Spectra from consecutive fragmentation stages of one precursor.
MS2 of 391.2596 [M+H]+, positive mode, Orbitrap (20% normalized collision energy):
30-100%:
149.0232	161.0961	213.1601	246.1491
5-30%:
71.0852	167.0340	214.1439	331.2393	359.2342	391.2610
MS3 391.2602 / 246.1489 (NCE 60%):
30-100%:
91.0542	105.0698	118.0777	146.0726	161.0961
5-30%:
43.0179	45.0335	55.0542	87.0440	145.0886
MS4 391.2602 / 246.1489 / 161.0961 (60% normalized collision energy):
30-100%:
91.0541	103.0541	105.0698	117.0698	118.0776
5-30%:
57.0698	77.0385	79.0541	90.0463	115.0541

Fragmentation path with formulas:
C22H35N2O4+, minus C7H15NO2 gives C15H20NO2+, minus C4H7NO gives C11H13O+
Q: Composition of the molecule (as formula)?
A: C22H34N2O4
Q: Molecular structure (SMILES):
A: C(=O)(CCCNC(=O)c1ccc(C(C)(C)C)cc1)NC(CC(C)C)C(=O)OC
